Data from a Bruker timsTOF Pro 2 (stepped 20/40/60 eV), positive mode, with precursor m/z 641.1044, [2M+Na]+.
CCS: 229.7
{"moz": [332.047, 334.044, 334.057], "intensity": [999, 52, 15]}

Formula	C16H11N3O2S
Precursor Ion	C32H22N6NaO4S2+
